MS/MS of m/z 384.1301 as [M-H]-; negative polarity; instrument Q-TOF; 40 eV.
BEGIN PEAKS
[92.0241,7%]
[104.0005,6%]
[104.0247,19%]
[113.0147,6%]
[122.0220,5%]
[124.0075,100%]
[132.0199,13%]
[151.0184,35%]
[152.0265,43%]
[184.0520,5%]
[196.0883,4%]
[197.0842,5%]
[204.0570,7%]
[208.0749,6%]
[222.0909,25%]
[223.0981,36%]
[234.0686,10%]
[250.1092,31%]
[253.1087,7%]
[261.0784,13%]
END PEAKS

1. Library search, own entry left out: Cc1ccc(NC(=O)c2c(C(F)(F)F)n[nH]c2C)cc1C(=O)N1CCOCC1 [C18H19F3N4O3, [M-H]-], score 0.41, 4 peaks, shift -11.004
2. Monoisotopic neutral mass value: 385.1362
3. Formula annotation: C16H18F3N5O3
4. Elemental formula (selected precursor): C16H17F3N5O3-
5. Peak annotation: 234.0686 C11H9FN3O2-, 152.0265 C6H3FN3O-, 104.0247 C5H2N3-, 104.0005 C5N2O-, 92.0241 C4H2N3-
6. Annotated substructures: amide; pyrazole; trifluoromethyl
7. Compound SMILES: O=C(NC1(c2nc(C3CC3)no2)CCOCC1)c1ccnn1CC(F)(F)F
